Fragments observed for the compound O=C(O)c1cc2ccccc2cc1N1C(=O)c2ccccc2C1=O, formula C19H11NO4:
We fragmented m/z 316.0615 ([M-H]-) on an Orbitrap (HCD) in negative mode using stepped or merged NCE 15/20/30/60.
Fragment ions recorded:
major (over 30%)	272.072
moderate (5 to 30%)	41.998 / 146.024 / 244.076 / 316.062
minor (up to 5%)	217.066
